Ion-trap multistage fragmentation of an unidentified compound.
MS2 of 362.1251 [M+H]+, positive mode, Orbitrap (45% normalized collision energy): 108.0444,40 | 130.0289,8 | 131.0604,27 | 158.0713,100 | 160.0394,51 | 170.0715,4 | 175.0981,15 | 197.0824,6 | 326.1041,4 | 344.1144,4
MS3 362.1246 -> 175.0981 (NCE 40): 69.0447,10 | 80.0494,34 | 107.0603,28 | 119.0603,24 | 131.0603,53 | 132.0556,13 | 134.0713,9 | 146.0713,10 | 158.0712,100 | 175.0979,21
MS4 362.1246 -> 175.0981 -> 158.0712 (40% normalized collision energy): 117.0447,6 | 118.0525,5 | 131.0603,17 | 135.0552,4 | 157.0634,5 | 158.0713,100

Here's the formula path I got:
C19H16N5O3+ -(C10H5NO3)-> C9H11N4+ -(H3N)-> C9H8N3+
Question: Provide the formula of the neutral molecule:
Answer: C19H15N5O3
Question: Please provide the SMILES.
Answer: O=C(CN1C(=O)c2ccccc2C1=O)NCc1cccnc1-n1ccnc1
